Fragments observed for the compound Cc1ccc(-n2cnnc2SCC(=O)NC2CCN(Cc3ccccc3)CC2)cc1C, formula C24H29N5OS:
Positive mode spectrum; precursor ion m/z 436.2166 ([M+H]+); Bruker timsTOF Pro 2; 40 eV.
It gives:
91.0544  430 <C7H7+>
174.1031  126 <C10H12N3+>
174.1281  418 <C12H16N+>
191.1545  113 <C12H19N2+>
218.0752  242 <C11H12N3S+>
246.0700  999 <C12H12N3OS+>
263.1219  442 <C14H19N2OS+>
436.2171  100 <C24H30N5OS+>
